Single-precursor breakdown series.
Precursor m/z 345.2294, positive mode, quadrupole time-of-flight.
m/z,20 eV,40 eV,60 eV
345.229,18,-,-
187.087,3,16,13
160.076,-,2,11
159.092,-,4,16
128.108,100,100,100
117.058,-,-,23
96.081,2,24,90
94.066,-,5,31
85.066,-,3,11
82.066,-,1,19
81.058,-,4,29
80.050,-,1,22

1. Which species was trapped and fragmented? [M+H]+
2. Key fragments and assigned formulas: 187.087 C11H11N2O+; 159.092 C10H11N2+; 128.108 C7H14NO+; 96.081 C6H10N+; 94.066 C6H8N+; 85.066 C5H9O+; 82.066 C5H8N+; 81.058 C5H7N+
3. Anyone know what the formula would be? C19H28N4O2
4. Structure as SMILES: CN(Cc1ccnn1-c1ccccc1OC)CC1CC(OC)CN1C
